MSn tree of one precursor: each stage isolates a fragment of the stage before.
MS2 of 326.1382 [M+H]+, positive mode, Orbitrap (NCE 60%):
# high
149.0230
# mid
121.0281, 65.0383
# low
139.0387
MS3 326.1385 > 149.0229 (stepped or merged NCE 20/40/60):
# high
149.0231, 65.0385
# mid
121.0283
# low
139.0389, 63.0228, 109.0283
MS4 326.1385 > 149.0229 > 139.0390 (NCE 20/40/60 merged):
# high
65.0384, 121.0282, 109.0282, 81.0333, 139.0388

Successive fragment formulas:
C19H20NO4+ -(C11H15NO)-> C8H5O3+
Q: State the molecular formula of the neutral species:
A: C19H19NO4
Q: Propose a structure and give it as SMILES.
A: CN(CC1Cc2ccccc2CO1)C(=O)c1ccc2c(c1)OCO2
